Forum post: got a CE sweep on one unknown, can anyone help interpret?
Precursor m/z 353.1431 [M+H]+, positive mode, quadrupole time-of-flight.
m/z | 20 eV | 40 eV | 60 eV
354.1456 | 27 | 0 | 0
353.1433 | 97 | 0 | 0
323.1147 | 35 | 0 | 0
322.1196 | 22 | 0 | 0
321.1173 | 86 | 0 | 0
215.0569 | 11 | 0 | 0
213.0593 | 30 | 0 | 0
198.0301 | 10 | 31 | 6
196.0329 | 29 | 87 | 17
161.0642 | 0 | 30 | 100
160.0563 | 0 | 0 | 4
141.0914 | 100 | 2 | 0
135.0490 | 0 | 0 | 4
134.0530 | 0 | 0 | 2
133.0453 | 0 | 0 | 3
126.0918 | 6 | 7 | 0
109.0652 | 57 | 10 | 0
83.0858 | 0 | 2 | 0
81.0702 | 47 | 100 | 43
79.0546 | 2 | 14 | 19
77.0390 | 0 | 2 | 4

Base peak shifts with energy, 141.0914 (C8H13O2+) first, then 161.0642 (C10H8FN+) at the top of the ramp.
Annotated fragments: 321.1173 C17H19ClFN2O+, 213.0593 C10H11ClFN2+, 196.0329 C10H8ClFN+, 161.0642 C10H8FN+, 141.0914 C8H13O2+, 109.0652 C7H9O+, 81.0702 C6H9+, 79.0546 C6H7+
State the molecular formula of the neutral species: C18H22ClFN2O2
Elucidated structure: COC1CCCC(C(=O)NCCc2c[nH]c3cc(F)c(Cl)cc23)C1
